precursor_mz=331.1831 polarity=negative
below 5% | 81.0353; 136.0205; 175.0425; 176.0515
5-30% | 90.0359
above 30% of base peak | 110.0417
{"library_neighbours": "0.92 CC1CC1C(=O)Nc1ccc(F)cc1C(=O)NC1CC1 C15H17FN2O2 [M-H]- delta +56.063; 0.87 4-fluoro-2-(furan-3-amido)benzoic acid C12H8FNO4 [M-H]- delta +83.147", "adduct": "[M-H]-", "candidate_formulas": "C19H25FN2O2 (+1.1 ppm), C16H26F2N2O3 (-2.3 ppm), C16H29FN2O2S (-9.0 ppm); 26 CHNOPSFCl formulas within 10 ppm", "formula": "C19H25FN2O2", "smiles": "CC1CC1C(=O)Nc1ccc(F)cc1C(=O)NC1CCCCCC1", "name": "N-cycloheptyl-5-fluoro-2-(2-methylcyclopropaneamido)benzamide", "instrument": "Bruker timsTOF Pro 2", "collision_energy": "60 eV", "ccs": "183.1"}
